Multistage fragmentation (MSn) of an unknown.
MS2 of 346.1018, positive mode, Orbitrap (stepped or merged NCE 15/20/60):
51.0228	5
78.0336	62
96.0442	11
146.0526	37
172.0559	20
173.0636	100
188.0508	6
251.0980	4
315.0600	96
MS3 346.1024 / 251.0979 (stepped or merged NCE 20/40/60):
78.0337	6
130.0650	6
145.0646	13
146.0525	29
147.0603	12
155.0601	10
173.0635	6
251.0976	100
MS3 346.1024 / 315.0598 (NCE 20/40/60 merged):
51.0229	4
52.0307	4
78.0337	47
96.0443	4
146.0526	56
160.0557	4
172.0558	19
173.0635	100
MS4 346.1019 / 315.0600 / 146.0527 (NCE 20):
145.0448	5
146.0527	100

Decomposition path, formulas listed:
C17H17FN3O2S+, minus CH5N gives C16H12FN2O2S+
What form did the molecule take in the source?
[M+H]+
Elemental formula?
C17H16FN3O2S
Compound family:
Organoheterocyclic compounds > Pyrroles > Substituted pyrroles
Resolved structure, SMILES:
c1(-c2ccccc2F)cc(CNC)cn1S(=O)(=O)c1cccnc1
Give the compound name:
Vonoprazan
